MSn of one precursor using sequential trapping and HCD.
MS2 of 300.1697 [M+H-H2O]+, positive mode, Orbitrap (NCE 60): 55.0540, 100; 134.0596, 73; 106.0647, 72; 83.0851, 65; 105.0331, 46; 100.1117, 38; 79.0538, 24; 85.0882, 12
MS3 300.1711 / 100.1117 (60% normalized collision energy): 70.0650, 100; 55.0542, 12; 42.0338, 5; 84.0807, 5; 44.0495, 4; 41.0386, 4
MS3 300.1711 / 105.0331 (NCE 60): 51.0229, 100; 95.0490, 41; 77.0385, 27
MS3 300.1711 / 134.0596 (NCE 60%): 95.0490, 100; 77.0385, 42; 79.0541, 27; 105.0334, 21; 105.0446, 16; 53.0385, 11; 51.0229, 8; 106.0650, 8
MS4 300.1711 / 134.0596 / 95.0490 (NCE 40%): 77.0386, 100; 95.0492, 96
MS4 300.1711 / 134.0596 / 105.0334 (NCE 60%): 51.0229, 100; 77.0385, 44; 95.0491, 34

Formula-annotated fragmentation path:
C17H22N3O2+, minus C11H8N2O2 gives C6H14N+
Question: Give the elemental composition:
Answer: C17H23N3O3
Question: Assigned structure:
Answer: Cc1noc(-c2ccccc2)c1NC(=O)NC(C)(C)C(C)(C)O
